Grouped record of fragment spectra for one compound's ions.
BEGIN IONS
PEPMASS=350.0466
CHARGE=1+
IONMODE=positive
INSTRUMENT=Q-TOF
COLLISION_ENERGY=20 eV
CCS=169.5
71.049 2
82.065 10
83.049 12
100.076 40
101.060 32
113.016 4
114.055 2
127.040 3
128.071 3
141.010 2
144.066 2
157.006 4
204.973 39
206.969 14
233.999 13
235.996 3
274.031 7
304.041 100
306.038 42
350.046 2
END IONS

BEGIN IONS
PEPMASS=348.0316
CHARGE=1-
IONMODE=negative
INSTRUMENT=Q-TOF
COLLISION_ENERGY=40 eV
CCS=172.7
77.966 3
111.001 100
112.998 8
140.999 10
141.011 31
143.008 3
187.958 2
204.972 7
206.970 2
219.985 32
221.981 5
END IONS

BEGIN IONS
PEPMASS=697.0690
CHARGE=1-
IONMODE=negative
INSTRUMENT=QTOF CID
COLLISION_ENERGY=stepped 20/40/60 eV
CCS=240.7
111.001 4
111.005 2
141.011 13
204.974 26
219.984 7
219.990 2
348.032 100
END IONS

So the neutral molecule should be 349.0393 from 350.0466 as [M+H]+; 349.0389 from 348.0316 as [M-H]-; 349.0381 from 697.0690 as [2M-H]-.
1. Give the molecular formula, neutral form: C13H16ClNO6S
2. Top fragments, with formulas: from the [M-H]- precursor, 219.985 C7H7ClNO3S-; 204.972 C7H6ClO3S-; 141.011 C7H6ClO-; 111.001 C6H4Cl-; 77.966 NO2S-
3. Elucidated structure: COc1ccc(Cl)cc1S(=O)(=O)NC(C(=O)O)C1CCOC1
